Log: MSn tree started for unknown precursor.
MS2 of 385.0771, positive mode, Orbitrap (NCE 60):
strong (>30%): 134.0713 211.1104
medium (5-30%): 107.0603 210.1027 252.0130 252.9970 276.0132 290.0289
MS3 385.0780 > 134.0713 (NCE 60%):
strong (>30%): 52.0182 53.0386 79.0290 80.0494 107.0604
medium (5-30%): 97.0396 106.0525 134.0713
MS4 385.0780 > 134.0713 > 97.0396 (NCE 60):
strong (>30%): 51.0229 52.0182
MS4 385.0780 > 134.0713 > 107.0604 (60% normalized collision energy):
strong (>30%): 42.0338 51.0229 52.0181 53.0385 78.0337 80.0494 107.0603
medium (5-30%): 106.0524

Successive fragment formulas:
C17H18BrN6+ -(C10H10BrN3)-> C7H8N3+ -(CHN)-> C6H7N2+
Determine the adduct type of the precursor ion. [M+H]+
Formula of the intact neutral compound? C17H17BrN6
Structure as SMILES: Cc1nc2nc(NC3CN(c4cnccn4)C3)ccc2c(C)c1Br
